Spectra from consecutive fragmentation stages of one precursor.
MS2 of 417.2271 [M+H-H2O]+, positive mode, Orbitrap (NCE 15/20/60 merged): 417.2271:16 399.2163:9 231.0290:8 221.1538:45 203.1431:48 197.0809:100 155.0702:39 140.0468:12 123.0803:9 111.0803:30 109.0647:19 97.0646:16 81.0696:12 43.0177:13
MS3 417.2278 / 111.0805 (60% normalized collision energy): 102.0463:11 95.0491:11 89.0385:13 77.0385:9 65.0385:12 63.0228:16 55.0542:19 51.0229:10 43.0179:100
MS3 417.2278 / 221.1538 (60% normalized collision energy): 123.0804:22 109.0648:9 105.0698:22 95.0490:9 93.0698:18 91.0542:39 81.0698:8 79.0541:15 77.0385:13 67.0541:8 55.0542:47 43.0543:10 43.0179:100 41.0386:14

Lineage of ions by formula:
C24H33O6+, minus C17H22O5 gives C7H11O+
C24H33O6+, minus C10H12O4 gives C14H21O2+
1. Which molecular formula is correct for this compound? C24H34O7
2. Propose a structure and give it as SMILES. COc1c(C)c(C(C)(O)C(O)C(C)=CC(C)=CC2(C)OC(C)C3(C)OC23)oc(=O)c1C
3. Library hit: Verrucosidinol
4. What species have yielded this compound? Penicillium aurantiogriseum
